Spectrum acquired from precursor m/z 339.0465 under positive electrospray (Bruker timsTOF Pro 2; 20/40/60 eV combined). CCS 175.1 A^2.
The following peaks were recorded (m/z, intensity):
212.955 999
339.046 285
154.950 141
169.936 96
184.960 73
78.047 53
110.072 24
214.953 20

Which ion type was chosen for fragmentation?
[M+H]+
Chemical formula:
C13H15BrN4O2
Give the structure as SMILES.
CCn1cnnc1CNC(=O)c1ccc(OC)c(Br)c1
